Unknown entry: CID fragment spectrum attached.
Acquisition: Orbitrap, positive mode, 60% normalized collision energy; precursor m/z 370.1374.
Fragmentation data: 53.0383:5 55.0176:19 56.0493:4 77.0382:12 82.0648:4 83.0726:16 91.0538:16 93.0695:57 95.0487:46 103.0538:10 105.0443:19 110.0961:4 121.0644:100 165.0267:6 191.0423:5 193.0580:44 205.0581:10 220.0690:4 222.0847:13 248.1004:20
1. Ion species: [M+H]+
2. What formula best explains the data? C17H18F3N3O3
3. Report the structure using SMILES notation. CC(Oc1ccccc1)C(=O)N1CCCC(c2nnc(C(F)(F)F)o2)C1
